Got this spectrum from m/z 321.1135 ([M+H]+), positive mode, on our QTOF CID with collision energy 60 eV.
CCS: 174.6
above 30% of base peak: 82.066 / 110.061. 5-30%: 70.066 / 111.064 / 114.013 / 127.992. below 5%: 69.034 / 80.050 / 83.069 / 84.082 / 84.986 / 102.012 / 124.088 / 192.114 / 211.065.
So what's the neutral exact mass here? 320.1055. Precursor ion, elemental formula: C13H17N6O2S+. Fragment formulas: 127.992 C3H2N3OS+, 124.088 C6H10N3+, 114.013 C3H4N3S+, 110.061 C6H8NO+, 84.986 C2HN2S+, 82.066 C5H8N+, 80.050 C5H6N+, 70.066 C4H8N+. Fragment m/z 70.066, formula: C4H8N+. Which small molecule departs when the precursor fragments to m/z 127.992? C10H15N3O. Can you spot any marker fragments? 70.066 = pyrrolinium (proline/pyrrolidine immonium). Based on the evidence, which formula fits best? C13H16N6O2S. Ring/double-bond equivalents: 9. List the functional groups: amide, tertiary amine, pyrrolidine. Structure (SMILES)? O=C(CN1CCCC1c1noc(C2CC2)n1)Nc1nncs1.
